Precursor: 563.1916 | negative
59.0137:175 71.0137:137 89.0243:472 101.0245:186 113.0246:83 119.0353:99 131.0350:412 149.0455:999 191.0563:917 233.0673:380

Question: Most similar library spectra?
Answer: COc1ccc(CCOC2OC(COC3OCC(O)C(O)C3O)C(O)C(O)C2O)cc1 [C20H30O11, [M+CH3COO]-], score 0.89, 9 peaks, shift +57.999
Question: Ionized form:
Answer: [M+Cl]-
Question: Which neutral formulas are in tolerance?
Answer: C33H34FO3P (-1.4 ppm), C19H38F2O14 (-1.4 ppm), C25H36O12 (+2.9 ppm), C23H39Cl2F5O3 (+4.8 ppm), C24H31F3N4O6 (+5.0 ppm); 193 CHNOPSFCl formulas within 5 ppm
Question: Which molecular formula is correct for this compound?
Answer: C25H36O12
Question: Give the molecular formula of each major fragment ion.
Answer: 191.0563 C7H11O6-, 149.0455 C5H9O5-, 89.0243 C3H5O3-
Question: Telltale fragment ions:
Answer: 113.0246 = hexuronic-acid or hexose ring fragment; 59.0137 = acetate or sugar cross-ring ion
Question: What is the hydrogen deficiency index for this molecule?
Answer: 8
Question: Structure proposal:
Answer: OCC=CC#CC#CC=CCCC(CCO)OC1OC(CO)C(O)C(O)C1OC1OCC(O)C(O)C1O
Question: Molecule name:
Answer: Coreoside b
Question: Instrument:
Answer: Orbitrap ID-X
Question: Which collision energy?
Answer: 30% (normalized)
